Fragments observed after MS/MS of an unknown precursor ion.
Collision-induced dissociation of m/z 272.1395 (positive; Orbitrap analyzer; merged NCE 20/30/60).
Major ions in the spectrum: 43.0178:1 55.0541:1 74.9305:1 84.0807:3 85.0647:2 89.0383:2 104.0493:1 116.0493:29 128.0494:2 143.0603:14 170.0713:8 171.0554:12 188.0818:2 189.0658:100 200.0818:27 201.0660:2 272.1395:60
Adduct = [M+H]+
Formula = C15H17N3O2
Smiles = N(CC1(C)COC1)C(=O)c1cnc(-c2ccccc2)[nH]1
Name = N-[(3-methyloxetan-3-yl)methyl]-2-phenyl-1H-imidazole-4-carboxamide
